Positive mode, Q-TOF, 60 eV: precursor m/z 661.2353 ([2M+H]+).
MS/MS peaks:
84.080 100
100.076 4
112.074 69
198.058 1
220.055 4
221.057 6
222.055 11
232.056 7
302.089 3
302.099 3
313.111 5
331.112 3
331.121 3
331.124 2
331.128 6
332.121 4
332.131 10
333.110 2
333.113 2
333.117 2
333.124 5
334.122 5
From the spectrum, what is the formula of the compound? C18H19ClN2O2. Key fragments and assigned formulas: 222.055 C14H8NO2+, 112.074 C6H10NO+, 84.080 C5H10N+. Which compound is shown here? N-[2-(2-chlorophenoxy)phenyl]piperidine-3-carboxamide. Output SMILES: c1ccc(Cl)c(Oc2ccccc2NC(=O)C2CCCNC2)c1.
